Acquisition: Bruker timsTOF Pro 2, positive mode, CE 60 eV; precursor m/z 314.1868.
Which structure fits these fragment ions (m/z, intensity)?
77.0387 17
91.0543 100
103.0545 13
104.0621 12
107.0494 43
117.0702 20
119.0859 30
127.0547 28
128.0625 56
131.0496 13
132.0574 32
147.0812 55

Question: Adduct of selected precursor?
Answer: [M+H]+
Question: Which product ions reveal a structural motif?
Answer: 107.0494 = hydroxybenzyl, 91.0543 = benzyl/tropylium, 77.0387 = phenyl
Question: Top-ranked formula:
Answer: C18H23N3O2
Question: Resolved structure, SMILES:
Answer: Cc1nc(C2CCN(CCc3ccc4c(c3)CCO4)CC2)no1
